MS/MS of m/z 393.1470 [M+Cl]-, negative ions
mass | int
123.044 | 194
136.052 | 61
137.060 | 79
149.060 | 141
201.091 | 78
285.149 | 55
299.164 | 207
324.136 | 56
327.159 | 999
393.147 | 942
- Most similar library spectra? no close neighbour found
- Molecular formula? C21H26O5
- Which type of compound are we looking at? Lipids and lipid-like molecules > Steroids and steroid derivatives > Hydroxysteroids
- 2D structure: CC12C=CC(=O)C=C1CCC1C2C(=O)CC2(C)C1CCC2(O)C(=O)CO
- Identified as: prednisone
- MS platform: Orbitrap ID-X
- Energy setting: merged NCE 20/30/60
